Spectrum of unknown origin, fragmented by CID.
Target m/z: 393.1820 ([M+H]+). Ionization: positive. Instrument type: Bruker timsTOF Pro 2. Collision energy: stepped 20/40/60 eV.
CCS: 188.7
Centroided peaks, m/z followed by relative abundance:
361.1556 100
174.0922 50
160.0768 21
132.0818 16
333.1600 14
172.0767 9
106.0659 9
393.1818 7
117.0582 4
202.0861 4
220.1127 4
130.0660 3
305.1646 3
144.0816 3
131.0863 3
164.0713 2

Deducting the [M+H]+ adduct from the precursor gives 393.1820 - 1.0073 = 392.1747 Da.
107 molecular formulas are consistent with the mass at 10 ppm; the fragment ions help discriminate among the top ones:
C20H25FN2O5 -0.1 ppm, 98%
C16H24N8O2S +1.1 ppm, 100%
C14H26FN6O4P +2.6 ppm, 96%
C23H24N2O4 +2.8 ppm, 100%
Tied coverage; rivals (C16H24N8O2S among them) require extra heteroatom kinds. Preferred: C23H24N2O4, +2.8 ppm, RDBE 13.
Here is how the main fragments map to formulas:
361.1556 C22H21N2O3+, loss of methanol (CH4O)
333.1600 C21H21N2O2+, loss of C2H4O2
174.0922 C11H12NO+, loss of C12H13NO3
160.0768 C10H10NO+, loss of C13H15NO3
132.0818 C9H10N+, loss of C14H15NO4
Rough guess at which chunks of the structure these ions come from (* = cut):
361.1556 *C(=O)c1cccc2c1CCCN2C(=O)Cc1ccc(N2CCCC2=O)cc1
333.1600 *c1cccc2c1CCCN2C(=O)Cc1ccc(N2CCCC2=O)cc1
174.0922 *Cc1ccc(N2CCCC2=O)cc1
160.0768 *c1ccc(N2CCCC2=O)cc1
Best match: O(C)C(=O)c1cccc2c1CCCN2C(=O)Cc1ccc(N2CCCC2=O)cc1 [C23H24N2O4]
